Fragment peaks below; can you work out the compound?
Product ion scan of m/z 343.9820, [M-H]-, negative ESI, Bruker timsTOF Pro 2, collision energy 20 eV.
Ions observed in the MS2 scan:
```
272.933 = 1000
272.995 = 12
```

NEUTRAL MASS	344.9895
PRECURSOR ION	C10H11BrN5O2S-
FORMULA	C10H12BrN5O2S
RDBE	7
GROUPS	sulfonamide; benzene ring; aryl bromide
SMILES	Cc1cc(Br)cc(S(=O)(=O)NCc2nnn(C)n2)c1
NAME	3-bromo-5-methyl-N-[(2-methyl-2H-1,2,3,4-tetrazol-5-yl)methyl]benzene-1-sulfonamide
